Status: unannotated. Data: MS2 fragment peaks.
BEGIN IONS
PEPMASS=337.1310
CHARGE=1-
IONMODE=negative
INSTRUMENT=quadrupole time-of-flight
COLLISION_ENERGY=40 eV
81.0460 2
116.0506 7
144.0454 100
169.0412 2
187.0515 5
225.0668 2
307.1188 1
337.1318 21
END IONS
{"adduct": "[M-H]-", "neutral_mass": "338.1379", "precursor_ion": "C18H17N4O3-", "formula": "C18H18N4O3", "rdbe": "12", "groups": "amide; benzene ring; pyridine; imidazole", "smiles": "C1(c2nccn2C)OCCC1NC(=O)c1cc2ccccc2[nH]c1=O"}
